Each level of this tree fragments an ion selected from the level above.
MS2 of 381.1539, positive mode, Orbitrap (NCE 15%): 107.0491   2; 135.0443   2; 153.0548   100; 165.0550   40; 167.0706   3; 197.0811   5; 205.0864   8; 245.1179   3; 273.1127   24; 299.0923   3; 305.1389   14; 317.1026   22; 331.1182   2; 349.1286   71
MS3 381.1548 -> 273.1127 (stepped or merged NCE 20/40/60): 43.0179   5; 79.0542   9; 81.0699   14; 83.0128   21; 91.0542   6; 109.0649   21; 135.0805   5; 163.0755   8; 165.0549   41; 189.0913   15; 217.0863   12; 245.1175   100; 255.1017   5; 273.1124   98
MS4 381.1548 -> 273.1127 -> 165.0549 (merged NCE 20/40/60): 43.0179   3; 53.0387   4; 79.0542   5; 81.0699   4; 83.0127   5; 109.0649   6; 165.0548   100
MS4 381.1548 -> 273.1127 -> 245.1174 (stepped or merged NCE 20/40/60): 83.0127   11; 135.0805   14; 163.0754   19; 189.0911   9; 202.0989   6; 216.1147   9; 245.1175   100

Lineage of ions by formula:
C19H25O8+ -(C3H8O4)-> C16H17O4+ -(C7H8O)-> C9H9O3+
C19H25O8+ -(C3H8O4)-> C16H17O4+ -(CO)-> C15H17O3+
Adduct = [M+H]+
Formula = C19H24O8
Name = methyl 2-(4,5-dihydroxy-6-methoxy-3,6-dimethyl-2-oxocyclohex-3-en-1-yl)oxy-4-hydroxy-3,6-dimethylbenzoate
Smiles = O=C1C(C)=C(O)C(O)C(C)(OC)C1Oc1c(C)c(O)cc(C)c1C(=O)OC
Reported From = Penicillium roseopurpureum
